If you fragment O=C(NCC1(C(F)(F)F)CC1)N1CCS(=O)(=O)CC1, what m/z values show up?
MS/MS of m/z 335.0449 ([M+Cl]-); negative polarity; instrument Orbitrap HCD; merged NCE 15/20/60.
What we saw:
#MZ;Height
63.9619;11
134.0280;9
170.0044;7
299.0681;18
335.0446;100
